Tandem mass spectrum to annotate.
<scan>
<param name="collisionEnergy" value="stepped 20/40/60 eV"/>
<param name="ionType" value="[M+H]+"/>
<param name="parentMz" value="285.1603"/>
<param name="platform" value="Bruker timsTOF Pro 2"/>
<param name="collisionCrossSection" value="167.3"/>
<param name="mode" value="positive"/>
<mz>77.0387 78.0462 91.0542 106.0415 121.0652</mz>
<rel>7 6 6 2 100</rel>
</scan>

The [M+H]+ assignment implies a neutral mass of 285.1603 - 1.0073 = 284.1530 Da.
Taking C17H20N2O2 from the 23 candidates at 10 ppm (+1.9 ppm error, RDBE 9).
Going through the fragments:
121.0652 C8H9O+, loss of C9H12N2O; methoxybenzyl
91.0542 C7H7+, loss of C10H14N2O2; benzyl/tropylium
78.0462 C6H6+, loss of C11H15N2O2
77.0387 C6H5+, loss of C11H16N2O2; phenyl
Product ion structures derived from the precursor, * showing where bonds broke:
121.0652 *Cc1ccc(OC)cc1
78.0462 *c1ccccc1
77.0387 *c1ccccc1
The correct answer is 2-{[(4-methoxyphenyl)methyl](methyl)amino}-2-phenylacetamide, C17H20N2O2, SMILES COc1ccc(CN(C)C(C(N)=O)c2ccccc2)cc1.
